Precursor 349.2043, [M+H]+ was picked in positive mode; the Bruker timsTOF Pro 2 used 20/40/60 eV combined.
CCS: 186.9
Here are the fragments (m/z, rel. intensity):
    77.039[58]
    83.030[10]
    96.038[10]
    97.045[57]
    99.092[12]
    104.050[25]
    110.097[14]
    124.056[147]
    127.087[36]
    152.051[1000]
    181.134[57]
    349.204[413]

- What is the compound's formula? C18H25FN4O2
- Deduced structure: CNc1ccc(C(=O)NC2CCN(C3CCN(C)C3=O)CC2)cc1F
- So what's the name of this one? 3-fluoro-N-[1-(1-methyl-2-oxopyrrolidin-3-yl)piperidin-4-yl]-4-(methylamino)benzamide
